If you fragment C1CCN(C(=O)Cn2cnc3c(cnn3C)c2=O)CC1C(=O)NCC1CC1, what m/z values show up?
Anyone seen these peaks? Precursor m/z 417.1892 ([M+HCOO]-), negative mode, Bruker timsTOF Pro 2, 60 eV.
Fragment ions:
moz 181.1351, height 429
moz 163.0627, height 903
moz 150.0577, height 115
moz 149.0477, height 1000
moz 131.0597, height 29
moz 112.0765, height 259
moz 108.0562, height 89
moz 106.0399, height 118
